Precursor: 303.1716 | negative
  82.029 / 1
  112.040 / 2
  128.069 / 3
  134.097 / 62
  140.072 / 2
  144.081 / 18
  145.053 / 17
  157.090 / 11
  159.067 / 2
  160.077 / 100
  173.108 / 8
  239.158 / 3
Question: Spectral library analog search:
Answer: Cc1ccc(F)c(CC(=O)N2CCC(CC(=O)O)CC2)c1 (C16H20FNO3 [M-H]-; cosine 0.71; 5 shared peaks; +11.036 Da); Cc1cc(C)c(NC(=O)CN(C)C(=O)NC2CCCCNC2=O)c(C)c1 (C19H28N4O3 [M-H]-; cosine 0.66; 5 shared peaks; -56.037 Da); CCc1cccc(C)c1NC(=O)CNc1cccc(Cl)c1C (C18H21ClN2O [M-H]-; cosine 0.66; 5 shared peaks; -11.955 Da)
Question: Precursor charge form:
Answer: [M-H]-
Question: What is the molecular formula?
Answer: C17H24N2O3
Question: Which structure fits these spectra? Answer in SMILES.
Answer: Cc1cc(C)c(NC(=O)CN2CCCC2(C)C(=O)O)c(C)c1
Question: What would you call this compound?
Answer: 2-methyl-1-{[(2,4,6-trimethylphenyl)carbamoyl]methyl}pyrrolidine-2-carboxylic acid
Question: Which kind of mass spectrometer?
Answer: Bruker timsTOF Pro 2
Question: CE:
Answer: 60 eV
Question: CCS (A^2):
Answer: 248.7
